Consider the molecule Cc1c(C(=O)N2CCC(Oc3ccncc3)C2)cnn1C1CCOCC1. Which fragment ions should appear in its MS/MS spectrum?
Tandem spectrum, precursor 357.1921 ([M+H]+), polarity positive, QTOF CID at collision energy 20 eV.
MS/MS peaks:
mz_array = [96.045,109.040,193.098,262.156,357.193]
intensity_array = [26,4,100,97,47]
annotation = ["C5H6NO+","C5H5N2O+","C10H13N2O2+","C14H20N3O2+","C19H25N4O3+"]
